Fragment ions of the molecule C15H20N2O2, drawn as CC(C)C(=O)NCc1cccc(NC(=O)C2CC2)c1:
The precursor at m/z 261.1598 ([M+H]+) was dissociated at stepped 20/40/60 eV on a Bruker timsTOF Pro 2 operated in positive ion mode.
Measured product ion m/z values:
**TALL (>30%)** 174.092 [C11H12NO+]
**MEDIUM (5-30%)** 146.061 [C9H8NO+] / 132.045 [C8H6NO+] / 106.065 [C7H8N+] / 131.075 [C9H9N+] / 130.066 [C9H8N+] / 91.055 [C7H7+] / 191.119 [C11H15N2O+] / 77.039 [C6H5+] / 146.097 [C10H12N+] / 132.081 [C9H10N+]
